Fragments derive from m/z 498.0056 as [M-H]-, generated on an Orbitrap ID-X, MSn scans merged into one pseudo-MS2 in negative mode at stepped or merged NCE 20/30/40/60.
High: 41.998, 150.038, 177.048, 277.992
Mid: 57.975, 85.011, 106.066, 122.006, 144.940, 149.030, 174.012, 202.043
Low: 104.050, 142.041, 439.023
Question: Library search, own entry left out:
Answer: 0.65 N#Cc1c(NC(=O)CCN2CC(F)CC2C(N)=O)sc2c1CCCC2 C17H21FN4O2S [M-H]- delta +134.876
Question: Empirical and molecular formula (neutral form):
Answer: C21H18BrN5OS2
Question: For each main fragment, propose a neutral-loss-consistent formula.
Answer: 277.992 C11H9BrN3O-; 177.048 C9H9N2S-; 150.038 C8H8NS-; 106.066 C7H8N-; 41.998 CNO-
Question: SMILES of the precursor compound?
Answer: N(C(=S)NC(=O)c1ccc(Cn2cc(Br)cn2)cc1)c1sc2c(c1C#N)CCCC2
